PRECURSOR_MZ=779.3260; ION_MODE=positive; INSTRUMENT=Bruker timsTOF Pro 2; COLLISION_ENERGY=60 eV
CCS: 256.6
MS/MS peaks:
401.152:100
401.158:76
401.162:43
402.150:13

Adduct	[2M+Na]+
Formula	C19H21F3N4O
Rdbe	10
